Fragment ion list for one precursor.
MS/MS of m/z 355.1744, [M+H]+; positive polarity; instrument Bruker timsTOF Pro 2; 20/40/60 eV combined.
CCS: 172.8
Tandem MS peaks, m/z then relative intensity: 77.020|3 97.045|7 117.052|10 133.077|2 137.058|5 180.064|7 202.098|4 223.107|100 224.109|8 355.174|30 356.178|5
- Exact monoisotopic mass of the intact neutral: 354.1667
- What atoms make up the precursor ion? C17H22F3N4O+
- Which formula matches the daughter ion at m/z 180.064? C7H9F3NO+
- Suggest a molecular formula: C17H21F3N4O
- Total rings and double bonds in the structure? 8
- Which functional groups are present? urea, benzene ring, piperidine, imidazole, trifluoromethyl
- Assigned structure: Cc1nc2ccccc2n1CCNC(=O)N1CCCC(C(F)(F)F)C1
- Assigned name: N-[2-(2-methyl-1H-1,3-benzodiazol-1-yl)ethyl]-3-(trifluoromethyl)piperidine-1-carboxamide
